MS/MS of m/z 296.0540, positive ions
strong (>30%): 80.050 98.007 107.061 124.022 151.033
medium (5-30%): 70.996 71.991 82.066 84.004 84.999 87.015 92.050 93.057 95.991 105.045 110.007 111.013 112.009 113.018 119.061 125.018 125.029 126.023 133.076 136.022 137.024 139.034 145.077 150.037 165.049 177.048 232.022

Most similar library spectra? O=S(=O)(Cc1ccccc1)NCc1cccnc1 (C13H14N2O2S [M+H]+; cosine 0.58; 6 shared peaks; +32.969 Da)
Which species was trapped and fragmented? [M+H]+
Which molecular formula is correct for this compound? C9H14FN3O3S2
Present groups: alcohol; sulfonamide; pyrrolidine; thiazole
Output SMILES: S(N)(=O)(=O)c1sc(N2CC(F)CC2CO)nc1C
Instrument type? Bruker timsTOF Pro 2
Energy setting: 60 eV
Collision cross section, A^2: 162.3
